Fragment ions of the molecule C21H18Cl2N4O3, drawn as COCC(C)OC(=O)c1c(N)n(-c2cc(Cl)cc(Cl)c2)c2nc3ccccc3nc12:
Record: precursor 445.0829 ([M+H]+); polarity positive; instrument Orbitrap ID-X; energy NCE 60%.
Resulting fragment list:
{"mzs": [45.0335,73.0646,156.0554,257.0820,285.0775,291.0434,292.0512,300.0090,319.0380,320.0457,355.0144,373.0247], "intensities": [22,73,83,278,24,56,271,31,42,110,855,1000], "label": ["C2H5O+","C4H9O+","","","C17H9N4O+","C16H8ClN4+","","","C17H8ClN4O+","","C17H9Cl2N4O+","C17H11Cl2N4O2+"]}
